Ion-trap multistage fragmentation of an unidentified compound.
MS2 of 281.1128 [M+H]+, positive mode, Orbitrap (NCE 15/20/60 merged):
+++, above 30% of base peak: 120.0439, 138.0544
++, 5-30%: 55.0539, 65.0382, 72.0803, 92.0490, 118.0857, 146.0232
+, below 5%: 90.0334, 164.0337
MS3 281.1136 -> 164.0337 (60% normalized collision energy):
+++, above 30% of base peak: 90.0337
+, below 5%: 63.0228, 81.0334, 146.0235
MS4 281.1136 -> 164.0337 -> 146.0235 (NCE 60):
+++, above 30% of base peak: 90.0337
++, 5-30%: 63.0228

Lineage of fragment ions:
C13H17N2O5+ -(C5H11NO2)-> C8H6NO3+ -(H2O)-> C8H4NO2+
- Proposed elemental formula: C13H16N2O5
- Superclass/class: Organic acids and derivatives > Carboxylic acids and derivatives > Amino acids, peptides, and analogues
- Identify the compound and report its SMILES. CC(C)C(NC(=O)Nc1ccccc1C(=O)O)C(=O)O
